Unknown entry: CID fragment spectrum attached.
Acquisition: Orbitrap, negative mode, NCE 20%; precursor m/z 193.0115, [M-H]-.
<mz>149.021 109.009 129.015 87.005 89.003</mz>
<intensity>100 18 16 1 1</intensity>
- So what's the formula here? C7H5F3O3
- Enter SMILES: Cc1cc(C(=O)O)c(C(F)(F)F)o1
